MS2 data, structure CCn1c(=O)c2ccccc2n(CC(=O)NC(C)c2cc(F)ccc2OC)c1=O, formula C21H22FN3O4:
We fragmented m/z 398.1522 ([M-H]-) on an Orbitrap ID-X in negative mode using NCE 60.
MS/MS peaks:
mz,intensity
41.9981,28
132.0452,24
133.0140,65
145.0399,26
161.0352,63
189.0663,100
